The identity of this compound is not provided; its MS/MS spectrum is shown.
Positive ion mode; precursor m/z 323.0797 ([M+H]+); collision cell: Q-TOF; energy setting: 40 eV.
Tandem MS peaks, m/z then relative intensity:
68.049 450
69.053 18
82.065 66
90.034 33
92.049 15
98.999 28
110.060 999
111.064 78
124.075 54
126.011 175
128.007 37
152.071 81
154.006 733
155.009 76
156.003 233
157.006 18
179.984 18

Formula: C15H15ClN2O4
Smiles: Cc1noc(C)c1CCC(=O)Nc1cc(Cl)ccc1C(=O)O
